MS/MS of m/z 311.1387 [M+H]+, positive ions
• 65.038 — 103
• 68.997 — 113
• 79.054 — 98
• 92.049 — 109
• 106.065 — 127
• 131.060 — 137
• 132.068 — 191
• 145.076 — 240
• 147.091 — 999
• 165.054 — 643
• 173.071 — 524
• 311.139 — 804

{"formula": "C18H18N2O3", "fragments": "173.071 C10H9N2O+, 165.054 C9H9O3+, 147.091 C9H11N2+", "smiles": "CCc1cc(C(=O)Cc2nc3ccccc3n2C)c(O)cc1O", "instrument": "Orbitrap ID-X, MSn scans merged into one pseudo-MS2", "collision_energy": "stepped or merged NCE 20/40/45/60"}
